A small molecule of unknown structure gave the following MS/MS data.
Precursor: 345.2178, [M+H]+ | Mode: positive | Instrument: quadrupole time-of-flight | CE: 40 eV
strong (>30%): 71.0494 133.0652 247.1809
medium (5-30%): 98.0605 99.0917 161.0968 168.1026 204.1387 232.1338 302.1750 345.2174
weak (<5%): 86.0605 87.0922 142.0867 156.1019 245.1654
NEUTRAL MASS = 344.2100
PRECURSOR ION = C20H29N2O3+
FRAGMENTS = 247.1809 C15H23N2O+, 133.0652 C9H9O+, 71.0494 C4H7O+
FORMULA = C20H28N2O3
RDBE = 8
GROUPS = amide; tertiary amine; benzene ring; piperazine
SMILES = O=C(C1CCCO1)N1CCN(CCCc2ccc3c(c2)CCO3)CC1
NAME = 1-[3-(2,3-dihydro-1-benzofuran-5-yl)propyl]-4-(oxolane-2-carbonyl)piperazine
